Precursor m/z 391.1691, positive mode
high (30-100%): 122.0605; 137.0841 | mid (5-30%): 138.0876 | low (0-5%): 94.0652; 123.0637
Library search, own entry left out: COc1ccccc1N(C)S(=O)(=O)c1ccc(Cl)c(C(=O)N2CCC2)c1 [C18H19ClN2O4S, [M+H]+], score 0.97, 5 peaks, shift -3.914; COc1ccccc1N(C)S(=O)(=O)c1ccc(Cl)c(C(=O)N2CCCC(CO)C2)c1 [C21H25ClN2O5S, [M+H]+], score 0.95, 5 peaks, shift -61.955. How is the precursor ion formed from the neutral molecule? [M+H]+. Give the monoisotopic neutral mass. 390.1613. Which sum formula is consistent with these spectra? C20H26N2O4S. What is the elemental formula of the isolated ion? C20H27N2O4S+. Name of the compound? 4-[(2-methoxyphenyl)(methyl)sulfamoyl]-N-(2-methylbutan-2-yl)benzamide. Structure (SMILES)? CCC(C)(C)NC(=O)c1ccc(S(=O)(=O)N(C)c2ccccc2OC)cc1. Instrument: Bruker timsTOF Pro 2. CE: 40 eV. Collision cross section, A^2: 199.4.
